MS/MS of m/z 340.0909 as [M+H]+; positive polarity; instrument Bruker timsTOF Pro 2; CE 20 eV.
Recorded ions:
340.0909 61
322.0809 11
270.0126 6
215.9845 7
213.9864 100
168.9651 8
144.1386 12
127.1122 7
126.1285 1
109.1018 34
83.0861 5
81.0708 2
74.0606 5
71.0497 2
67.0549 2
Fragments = 213.9864 C8H9BrNO+; 144.1386 C8H18NO+; 109.1018 C8H13+
Formula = C16H22BrNO2
Rdbe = 6
Smiles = CC(C)C1CC(NC(=O)Cc2ccccc2Br)CCO1
